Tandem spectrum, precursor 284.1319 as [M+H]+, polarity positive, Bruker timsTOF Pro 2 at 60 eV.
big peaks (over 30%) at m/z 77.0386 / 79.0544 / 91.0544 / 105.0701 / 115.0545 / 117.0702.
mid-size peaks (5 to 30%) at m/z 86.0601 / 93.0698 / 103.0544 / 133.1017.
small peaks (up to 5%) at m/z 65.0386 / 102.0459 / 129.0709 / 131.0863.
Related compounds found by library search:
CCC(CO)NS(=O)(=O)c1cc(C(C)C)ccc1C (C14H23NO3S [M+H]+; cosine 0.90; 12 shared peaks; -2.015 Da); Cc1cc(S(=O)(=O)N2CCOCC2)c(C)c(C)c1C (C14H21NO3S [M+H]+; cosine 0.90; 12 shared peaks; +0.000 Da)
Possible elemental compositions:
C14H21NO3S (+1.4 ppm), C12H23F2NS2 (+2.2 ppm), C9H16F3N5O2 (-3.5 ppm), C12H18FN5S (-7.3 ppm); 19 CHNOPSFCl formulas within 10 ppm
Proposed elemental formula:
C14H21NO3S
Main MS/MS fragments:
117.0702 C9H9+; 115.0545 C9H7+; 91.0544 C7H7+; 86.0601 C4H8NO+; 77.0386 C6H5+
Which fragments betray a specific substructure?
91.0544 = benzyl/tropylium, 77.0386 = phenyl
Present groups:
sulfonamide; benzene ring; morpholine
Annotated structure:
CC(C)c1ccc(C)c(S(=O)(=O)N2CCOCC2)c1
Annotated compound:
4-[2-methyl-5-(propan-2-yl)benzenesulfonyl]morpholine
